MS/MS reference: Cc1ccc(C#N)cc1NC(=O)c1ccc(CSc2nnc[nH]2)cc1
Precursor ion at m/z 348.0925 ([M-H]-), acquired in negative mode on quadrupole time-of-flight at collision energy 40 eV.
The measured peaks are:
248.096 19
230.085 7
157.040 5
130.054 13
99.998 12
98.990 100
70.984 15
